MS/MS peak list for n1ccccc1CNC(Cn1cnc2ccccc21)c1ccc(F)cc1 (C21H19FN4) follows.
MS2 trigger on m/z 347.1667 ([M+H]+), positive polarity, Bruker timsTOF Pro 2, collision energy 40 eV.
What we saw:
239.0983, 7 = C15H12FN2+ | 229.1141, 20 = C14H14FN2+ | 212.0877, 31 = C14H11FN+ | 211.0791, 2 = C14H10FN+ | 192.0817, 10 = C14H10N+ | 137.0643, 100 = C8H8FN+ | 136.0569, 7 = C8H7FN+ | 119.0612, 3 = C7H7N2+ | 109.0457, 5 = C7H6F+ | 94.0656, 6 = C6H8N+ | 93.0580, 20 | 92.0503, 12 = C6H6N+
Ion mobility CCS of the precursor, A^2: 180.0
